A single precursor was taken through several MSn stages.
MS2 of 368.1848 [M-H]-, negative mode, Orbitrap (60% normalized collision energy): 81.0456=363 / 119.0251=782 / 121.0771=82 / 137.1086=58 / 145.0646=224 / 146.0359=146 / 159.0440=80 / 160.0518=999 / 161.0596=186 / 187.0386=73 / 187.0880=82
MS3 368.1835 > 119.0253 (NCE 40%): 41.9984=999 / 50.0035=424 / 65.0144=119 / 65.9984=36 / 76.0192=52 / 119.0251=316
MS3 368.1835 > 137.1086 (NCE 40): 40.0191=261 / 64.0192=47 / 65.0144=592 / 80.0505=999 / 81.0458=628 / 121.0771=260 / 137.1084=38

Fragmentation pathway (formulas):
C18H22N7O2- -(C10H9N5O2)-> C8H13N2-
{"formula": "C18H23N7O2", "smiles": "COc1ccc(NC(=O)c2cnn(C(C)(C)C)c2C)cc1-n1nnnc1C"}
